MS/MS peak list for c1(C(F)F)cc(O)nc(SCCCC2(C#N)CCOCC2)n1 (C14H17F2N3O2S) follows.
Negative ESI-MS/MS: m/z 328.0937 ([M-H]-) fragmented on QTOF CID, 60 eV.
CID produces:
over 30%: 176.992. 5 to 30%: 110.061 [C6H8NO-]	143.006 [C5HF2N2O-]	145.022 [C5H3F2N2O-]	183.038	190.001. up to 5%: 175.987 [C5H2F2N2OS-].
Ion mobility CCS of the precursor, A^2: 184.0
